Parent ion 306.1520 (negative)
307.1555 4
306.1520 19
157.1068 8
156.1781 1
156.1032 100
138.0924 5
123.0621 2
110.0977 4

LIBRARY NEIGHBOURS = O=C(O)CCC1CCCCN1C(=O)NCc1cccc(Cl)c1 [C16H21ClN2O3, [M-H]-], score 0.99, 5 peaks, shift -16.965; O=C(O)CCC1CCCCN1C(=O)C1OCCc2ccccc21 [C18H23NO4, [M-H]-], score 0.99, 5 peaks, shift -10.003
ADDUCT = [M-H]-
CANDIDATE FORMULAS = C17H22FNO3 (+2.9 ppm), C15H24F3NS (+3.6 ppm), C14H26FNO3S (-8.0 ppm); 21 CHNOPSFCl formulas within 10 ppm
FORMULA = C17H22FNO3
FRAGMENTS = 156.1032 C8H14NO2-; 138.0924 C8H12NO-; 110.0977 C7H12N-
SMILES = C(C)(C(=O)N1CCCCC1CCC(=O)O)c1cccc(F)c1
NAME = 3-{1-[2-(3-fluorophenyl)propanoyl]piperidin-2-yl}propanoic acid
INSTRUMENT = Bruker timsTOF Pro 2
COLLISION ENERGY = stepped 20/40/60 eV
CCS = 174.1
